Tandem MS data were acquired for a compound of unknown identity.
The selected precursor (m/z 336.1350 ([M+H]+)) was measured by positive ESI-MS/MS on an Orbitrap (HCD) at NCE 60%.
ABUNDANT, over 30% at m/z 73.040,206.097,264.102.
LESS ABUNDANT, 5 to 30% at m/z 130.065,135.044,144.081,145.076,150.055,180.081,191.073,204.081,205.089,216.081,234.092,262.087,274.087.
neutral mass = 335.1270
precursor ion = C19H18N3O3+
fragments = 264.102 C17H14NO2+, 206.097 C15H12N+, 73.040 C2H5N2O+
diagnostic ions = 130.065 = indolylmethyl (quinolinium)
formula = C19H17N3O3
rdbe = 13
groups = amide; secondary amine; benzene ring; indole
smiles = NC(=O)C1Cc2c([nH]c3ccccc23)C(c2ccc3c(c2)OCO3)N1
